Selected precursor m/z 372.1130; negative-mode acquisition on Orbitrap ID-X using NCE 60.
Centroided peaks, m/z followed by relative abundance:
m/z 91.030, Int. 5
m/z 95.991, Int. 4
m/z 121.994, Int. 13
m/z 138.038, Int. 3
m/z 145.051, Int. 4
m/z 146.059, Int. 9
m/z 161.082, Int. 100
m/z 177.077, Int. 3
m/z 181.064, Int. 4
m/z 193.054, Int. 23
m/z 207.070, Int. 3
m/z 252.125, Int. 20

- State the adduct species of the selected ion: [M+HCOO]-
- Neutral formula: C16H17N5OS
- Molecular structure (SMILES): c1cccc(NC(=O)CSc2ccc3nnc(C(C)C)n3n2)c1
